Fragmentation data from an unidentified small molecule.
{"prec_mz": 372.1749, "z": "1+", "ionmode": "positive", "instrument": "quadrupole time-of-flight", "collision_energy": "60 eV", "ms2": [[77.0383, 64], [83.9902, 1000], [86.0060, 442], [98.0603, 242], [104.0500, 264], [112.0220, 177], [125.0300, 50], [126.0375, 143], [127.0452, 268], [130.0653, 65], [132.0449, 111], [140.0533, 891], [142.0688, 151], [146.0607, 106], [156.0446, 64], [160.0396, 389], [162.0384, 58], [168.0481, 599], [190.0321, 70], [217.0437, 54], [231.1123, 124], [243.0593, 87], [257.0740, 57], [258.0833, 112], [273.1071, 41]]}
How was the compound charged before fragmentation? [M+H]+. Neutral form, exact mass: 371.1667. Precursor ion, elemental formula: C20H26N3O2S+. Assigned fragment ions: 168.0481 C8H10NOS+; 140.0533 C7H10NS+; 83.9902 C3H2NS+. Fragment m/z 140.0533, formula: C7H10NS+. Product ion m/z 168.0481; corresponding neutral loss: C12H16N2O. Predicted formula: C20H25N3O2S. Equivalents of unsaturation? 10. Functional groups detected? amide; benzene ring; pyrrolidine; thiazole. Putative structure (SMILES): C(C)(C)(C)c1ncc(C(=O)Nc2cccc(C(=O)N3CCCC3)c2C)s1.
